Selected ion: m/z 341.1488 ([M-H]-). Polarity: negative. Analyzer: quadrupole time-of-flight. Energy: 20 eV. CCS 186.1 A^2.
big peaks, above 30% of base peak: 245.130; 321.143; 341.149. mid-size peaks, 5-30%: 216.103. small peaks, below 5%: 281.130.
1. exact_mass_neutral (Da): 342.1555
2. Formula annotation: C17H21F3N2O2
3. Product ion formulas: 321.143 C17H19F2N2O2-, 281.130 C17H17N2O2-, 245.130 C14H17N2O2-, 216.103 C13H14NO2-
4. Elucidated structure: CC(C)(C)c1ccc(C(=O)NCC(=O)N2CC(C(F)(F)F)C2)cc1
